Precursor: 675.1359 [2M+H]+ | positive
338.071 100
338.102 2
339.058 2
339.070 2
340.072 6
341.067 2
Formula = C16H11N5O2S
Rdbe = 14
Instrument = Bruker timsTOF Pro 2
Collision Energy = 20 eV
